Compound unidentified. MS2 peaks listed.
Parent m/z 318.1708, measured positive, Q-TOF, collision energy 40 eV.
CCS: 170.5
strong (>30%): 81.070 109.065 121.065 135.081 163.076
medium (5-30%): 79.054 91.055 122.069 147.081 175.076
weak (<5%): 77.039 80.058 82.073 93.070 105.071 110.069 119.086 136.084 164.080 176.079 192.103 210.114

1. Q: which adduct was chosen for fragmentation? [M+H]+
2. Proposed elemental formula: C18H23NO4
3. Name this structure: 3-({bicyclo[3.1.0]hexan-6-yl}formamido)-2-[(2-methoxyphenyl)methyl]propanoic acid
4. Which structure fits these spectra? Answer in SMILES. COc1ccccc1CC(CNC(=O)C1C2CCCC21)C(=O)O
